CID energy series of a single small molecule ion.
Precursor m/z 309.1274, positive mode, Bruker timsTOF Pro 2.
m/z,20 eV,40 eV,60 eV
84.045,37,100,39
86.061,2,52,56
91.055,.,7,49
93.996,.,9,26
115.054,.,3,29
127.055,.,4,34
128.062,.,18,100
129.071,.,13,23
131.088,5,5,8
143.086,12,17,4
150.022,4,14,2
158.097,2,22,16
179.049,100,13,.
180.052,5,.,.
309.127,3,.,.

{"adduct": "[M+H]+", "formula": "C15H20N2O3S", "smiles": "O=S(=O)(N1CC=C(c2ccccc2)CC1)N1CCOCC1"}
